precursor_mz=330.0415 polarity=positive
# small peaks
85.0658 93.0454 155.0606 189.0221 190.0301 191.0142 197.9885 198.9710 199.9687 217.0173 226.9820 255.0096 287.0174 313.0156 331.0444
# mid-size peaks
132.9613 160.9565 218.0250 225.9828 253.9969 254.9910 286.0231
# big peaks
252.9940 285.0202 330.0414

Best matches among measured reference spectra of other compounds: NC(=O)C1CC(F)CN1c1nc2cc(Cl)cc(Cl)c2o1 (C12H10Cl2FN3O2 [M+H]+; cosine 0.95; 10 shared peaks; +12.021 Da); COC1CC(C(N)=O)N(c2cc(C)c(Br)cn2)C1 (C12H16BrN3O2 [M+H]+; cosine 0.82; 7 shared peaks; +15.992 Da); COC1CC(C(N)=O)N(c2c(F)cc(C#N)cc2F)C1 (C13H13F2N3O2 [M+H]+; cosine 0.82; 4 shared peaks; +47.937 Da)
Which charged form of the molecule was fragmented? [M+H]+
Which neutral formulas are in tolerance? C13H13Cl2N3O3 (+2.5 ppm), C9H14ClF5NO2P (-8.7 ppm), C17H13ClNO2P (-9.2 ppm), C20H8FNOS (+9.6 ppm); 93 CHNOPSFCl formulas within 10 ppm
Molecular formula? C13H13Cl2N3O3
Assigned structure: COC1CC(C(N)=O)N(c2nc3cc(Cl)cc(Cl)c3o2)C1
Instrument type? Bruker timsTOF Pro 2
Which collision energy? stepped 20/40/60 eV
Collision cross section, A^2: 171.3
